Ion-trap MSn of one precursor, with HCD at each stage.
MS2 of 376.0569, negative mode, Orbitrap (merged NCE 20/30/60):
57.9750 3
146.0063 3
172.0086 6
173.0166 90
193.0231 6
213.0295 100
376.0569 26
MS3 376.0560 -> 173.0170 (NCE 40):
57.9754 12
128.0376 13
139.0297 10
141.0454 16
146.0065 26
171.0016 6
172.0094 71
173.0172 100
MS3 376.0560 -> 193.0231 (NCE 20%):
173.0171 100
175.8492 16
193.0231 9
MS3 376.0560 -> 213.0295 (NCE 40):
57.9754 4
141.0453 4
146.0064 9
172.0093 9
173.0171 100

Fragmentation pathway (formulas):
C17H12F2N3O3S- -(C8H6FNO3)-> C9H6FN2S-
C17H12F2N3O3S- -(C8H5NO3)-> C9H7F2N2S-
1. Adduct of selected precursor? [M-H]-
2. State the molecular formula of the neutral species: C17H13F2N3O3S
3. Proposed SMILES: c1cc(NC(=O)c2sc3nc(C(F)F)cc(C)c3c2N)cc2c1OCO2
4. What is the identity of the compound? 3-amino-N-(1,3-benzodioxol-5-yl)-6-(difluoromethyl)-4-methylthieno[2,3-b]pyridine-2-carboxamide
